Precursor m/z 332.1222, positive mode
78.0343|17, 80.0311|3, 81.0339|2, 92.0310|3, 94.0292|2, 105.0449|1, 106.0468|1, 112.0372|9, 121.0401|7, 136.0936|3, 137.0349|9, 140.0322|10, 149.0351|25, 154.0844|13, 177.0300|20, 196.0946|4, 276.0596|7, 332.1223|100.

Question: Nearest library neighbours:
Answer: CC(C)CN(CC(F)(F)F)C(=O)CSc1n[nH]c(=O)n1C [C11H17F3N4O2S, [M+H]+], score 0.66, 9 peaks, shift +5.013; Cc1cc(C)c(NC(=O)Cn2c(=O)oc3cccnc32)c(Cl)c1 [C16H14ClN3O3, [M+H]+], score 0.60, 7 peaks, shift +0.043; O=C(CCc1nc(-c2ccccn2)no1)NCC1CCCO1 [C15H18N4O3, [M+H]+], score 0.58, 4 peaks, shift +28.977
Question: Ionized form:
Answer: [M+H]+
Question: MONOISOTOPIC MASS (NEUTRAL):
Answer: 331.1144
Question: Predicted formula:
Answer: C14H16F3N3O3
Question: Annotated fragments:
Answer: 276.0596 C10H9F3N3O3+, 177.0300 C8H5N2O3+, 154.0844 C6H11F3N+, 149.0351 C7H5N2O2+, 140.0322 C4H5F3NO+, 137.0349 C6H5N2O2+, 112.0372 C3H5F3N+, 78.0343 C5H4N+
Question: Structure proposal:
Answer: CC(C)CN(CC(F)(F)F)C(=O)Cn1c(=O)oc2cccnc21
Question: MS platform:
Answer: Bruker timsTOF Pro 2
Question: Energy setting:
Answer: stepped 20/40/60 eV
Question: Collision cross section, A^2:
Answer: 169.8
